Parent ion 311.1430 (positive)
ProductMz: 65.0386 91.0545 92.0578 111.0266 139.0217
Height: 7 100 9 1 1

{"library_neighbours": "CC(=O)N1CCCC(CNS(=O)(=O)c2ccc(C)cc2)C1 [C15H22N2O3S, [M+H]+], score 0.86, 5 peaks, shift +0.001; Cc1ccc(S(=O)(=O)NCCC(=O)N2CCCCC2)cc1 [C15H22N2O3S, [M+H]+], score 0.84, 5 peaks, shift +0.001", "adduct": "[M+H]+", "formula": "C15H22N2O3S", "precursor_ion": "C15H23N2O3S+", "smiles": "Cc1cccc(S(=O)(=O)NC(C)C(=O)NC2CCCC2)c1", "name": "N-cyclopentyl-2-(3-methylbenzenesulfonamido)propanamide", "instrument": "Bruker timsTOF Pro 2", "collision_energy": "60 eV", "ccs": "176.6"}
